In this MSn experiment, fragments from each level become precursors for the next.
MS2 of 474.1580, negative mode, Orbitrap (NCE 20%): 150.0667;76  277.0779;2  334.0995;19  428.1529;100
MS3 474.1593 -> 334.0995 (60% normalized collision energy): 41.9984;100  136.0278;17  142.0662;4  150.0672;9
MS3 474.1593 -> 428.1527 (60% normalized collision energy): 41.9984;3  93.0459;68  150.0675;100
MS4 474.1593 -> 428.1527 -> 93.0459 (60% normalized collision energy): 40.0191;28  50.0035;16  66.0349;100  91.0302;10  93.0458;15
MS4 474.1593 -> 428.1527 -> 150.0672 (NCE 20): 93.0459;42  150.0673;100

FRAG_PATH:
C25H21FN5O4- -(C6H8N2O2)-> C19H13FN3O2-
C25H21FN5O4- -(CH2O2)-> C24H19FN5O2- -(C19H14FN3O2)-> C5H5N2-
C25H21FN5O4- -(CH2O2)-> C24H19FN5O2- -(C17H11FN2O)-> C7H8N3O-
Which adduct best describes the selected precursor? [M+HCOO]-. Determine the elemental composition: C24H20FN5O2. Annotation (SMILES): c1(NC(=O)CNC(=O)Cc2cn(-c3ccccc3)nc2-c2ccc(F)cc2)cccnc1.
